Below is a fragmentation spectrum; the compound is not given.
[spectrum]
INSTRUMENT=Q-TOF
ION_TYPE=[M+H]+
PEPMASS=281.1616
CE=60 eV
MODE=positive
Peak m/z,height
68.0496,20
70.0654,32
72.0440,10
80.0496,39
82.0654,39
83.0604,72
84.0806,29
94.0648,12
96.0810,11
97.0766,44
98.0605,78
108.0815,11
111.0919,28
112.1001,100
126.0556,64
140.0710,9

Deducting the [M+H]+ adduct from the precursor gives 281.1616 - 1.0073 = 280.1543 Da.
Considering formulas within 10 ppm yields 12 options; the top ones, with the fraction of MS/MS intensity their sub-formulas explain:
C13H20N4O3 +2.8 ppm, 100%
C11H22F2N4S +3.6 ppm, 88%
C8H21ClN8O +5.8 ppm, 90%
C11H17FN8 -6.1 ppm, 88%
The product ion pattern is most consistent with C13H20N4O3 (mass error +2.8 ppm, RDBE 6).
The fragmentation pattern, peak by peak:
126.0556 C6H8NO2+, loss of C7H13N3O
112.1001 C6H12N2+, loss of C7H9N2O3
98.0605 C5H8NO+, loss of C8H13N3O2
97.0766 C5H9N2+, loss of C8H12N2O3
82.0654 C5H8N+, loss of C8H13N3O3
80.0496 C5H6N+, loss of C8H15N3O3
70.0654 C4H8N+, loss of C9H13N3O3
Thus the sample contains 3-{4-[(5-methyl-1,2,4-oxadiazol-3-yl)methyl]-1,4-diazepan-1-yl}oxolan-2-one (C13H20N4O3), drawn as Cc1nc(CN2CCCN(C3CCOC3=O)CC2)no1.
